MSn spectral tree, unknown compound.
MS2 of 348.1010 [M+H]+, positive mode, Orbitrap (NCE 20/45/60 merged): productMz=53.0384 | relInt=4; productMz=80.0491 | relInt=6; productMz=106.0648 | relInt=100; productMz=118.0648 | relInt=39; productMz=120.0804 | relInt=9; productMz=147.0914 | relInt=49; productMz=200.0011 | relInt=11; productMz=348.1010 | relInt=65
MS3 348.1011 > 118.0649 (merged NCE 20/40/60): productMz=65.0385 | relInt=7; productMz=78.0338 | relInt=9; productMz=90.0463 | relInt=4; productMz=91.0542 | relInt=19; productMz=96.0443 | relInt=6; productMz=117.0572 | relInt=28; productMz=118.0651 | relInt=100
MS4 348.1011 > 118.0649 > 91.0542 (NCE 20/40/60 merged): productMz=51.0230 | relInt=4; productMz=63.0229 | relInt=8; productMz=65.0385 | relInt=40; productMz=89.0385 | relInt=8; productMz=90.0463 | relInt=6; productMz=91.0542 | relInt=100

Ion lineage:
C16H18N3O4S+ -(C8H10N2O4S)-> C8H8N+ -(CHN)-> C7H7+
formula: C16H17N3O4S
smiles: Cc1cccc([N+](=O)[O-])c1S(=O)(=O)N1CCC(c2ccccn2)C1
